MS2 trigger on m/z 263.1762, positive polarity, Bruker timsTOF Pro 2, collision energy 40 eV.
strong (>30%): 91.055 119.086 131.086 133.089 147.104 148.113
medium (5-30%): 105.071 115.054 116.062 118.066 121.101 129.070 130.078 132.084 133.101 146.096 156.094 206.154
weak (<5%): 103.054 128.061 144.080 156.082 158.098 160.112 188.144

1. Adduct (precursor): [M+H]+
2. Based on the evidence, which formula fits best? C15H22N2O2
3. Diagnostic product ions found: 91.055 = benzyl/tropylium
4. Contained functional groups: urea; benzene ring; morpholine
5. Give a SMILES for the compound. CNC(=O)N1CC(c2cc(C)ccc2C)OCC1C
6. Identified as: 2-(2,5-dimethylphenyl)-N,5-dimethylmorpholine-4-carboxamide
